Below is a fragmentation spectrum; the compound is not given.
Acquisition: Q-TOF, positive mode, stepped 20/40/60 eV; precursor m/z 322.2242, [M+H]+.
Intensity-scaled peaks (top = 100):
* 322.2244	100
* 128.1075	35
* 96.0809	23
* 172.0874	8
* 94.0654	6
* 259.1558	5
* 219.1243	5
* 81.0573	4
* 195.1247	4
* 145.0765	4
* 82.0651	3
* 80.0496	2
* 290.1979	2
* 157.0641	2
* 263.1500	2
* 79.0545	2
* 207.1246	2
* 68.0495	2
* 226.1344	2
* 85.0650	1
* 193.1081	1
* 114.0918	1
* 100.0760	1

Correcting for [M+H]+, the parent compound comes out at 322.2242 - 1.0073 = 321.2169 Da.
11 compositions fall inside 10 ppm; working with C16H27N5O2 (+1.4 ppm; RDBE 6).
Product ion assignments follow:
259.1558 C14H19N4O+, loss of C2H9NO
219.1243 C11H15N4O+, loss of C5H13NO
172.0874 C10H10N3+, loss of C6H18N2O2
128.1075 C7H14NO+, loss of C9H14N4O
96.0809 C6H10N+, loss of C10H18N4O2
94.0654 C6H8N+, loss of C10H20N4O2
81.0573 C5H7N+, loss of C11H21N4O2
We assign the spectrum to N-{[(2S,4S)-4-methoxy-1-methylpyrrolidin-2-yl]methyl}-N-methyl-6-(morpholin-4-yl)pyrimidin-4-amine, formula C16H27N5O2, SMILES c1(N2CCOCC2)cc(N(C)CC2CC(OC)CN2C)ncn1.
